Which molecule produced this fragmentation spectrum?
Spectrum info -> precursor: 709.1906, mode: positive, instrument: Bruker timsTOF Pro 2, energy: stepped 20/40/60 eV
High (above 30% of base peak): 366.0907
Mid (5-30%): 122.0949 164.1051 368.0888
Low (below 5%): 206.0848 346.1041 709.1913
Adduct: [2M+Na]+
Formula: C16H22ClNO3S
Groups: amide; sulfone; benzene ring; pyrrolidine; aryl chloride
Smiles: CC(c1ccc(Cl)cc1)S(=O)(=O)CC(=O)N1CCCC1(C)C
Name: 2-[1-(4-chlorophenyl)ethanesulfonyl]-1-(2,2-dimethylpyrrolidin-1-yl)ethan-1-one
